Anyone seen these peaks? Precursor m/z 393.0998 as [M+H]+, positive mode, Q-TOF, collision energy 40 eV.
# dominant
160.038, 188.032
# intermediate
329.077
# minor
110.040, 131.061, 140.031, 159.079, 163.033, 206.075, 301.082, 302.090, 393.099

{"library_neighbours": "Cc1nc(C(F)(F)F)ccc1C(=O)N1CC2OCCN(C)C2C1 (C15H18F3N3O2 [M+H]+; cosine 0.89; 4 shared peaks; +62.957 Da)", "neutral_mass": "392.0919", "candidate_formulas": "C13H13FN10O2S (-0.6 ppm), C10H22FN4O7PS (-1.4 ppm), C18H15F3N4OS (+1.7 ppm); 184 CHNOPSFCl formulas within 10 ppm", "formula": "C18H15F3N4OS", "groups": "amide, thioether, benzene ring, pyridine, pyrazole, trifluoromethyl", "smiles": "CSc1cnn(-c2ccccc2)c1NC(=O)c1ccc(C(F)(F)F)nc1C"}
